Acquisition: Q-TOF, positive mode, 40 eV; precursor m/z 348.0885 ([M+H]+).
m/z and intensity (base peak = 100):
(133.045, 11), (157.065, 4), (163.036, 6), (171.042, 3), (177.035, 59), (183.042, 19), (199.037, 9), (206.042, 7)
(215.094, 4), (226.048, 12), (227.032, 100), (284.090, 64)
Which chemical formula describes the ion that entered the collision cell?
C15H17F3NO3S+
Note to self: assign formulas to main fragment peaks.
284.090 C14H13F3NO2+; 226.048 C11H7F3NO+; 206.042 C8H7F3NO2+; 199.037 C10H6F3O+; 183.042 C10H6F3+; 171.042 C9H6F3+; 163.036 C10H5F2+; 157.065 C11H9O+
Precursor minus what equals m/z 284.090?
CH4OS
Neutral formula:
C15H16F3NO3S
Compute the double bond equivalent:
7
Compound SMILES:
CC(CS(C)=O)NC(=O)C1=Cc2ccccc2OC1C(F)(F)F
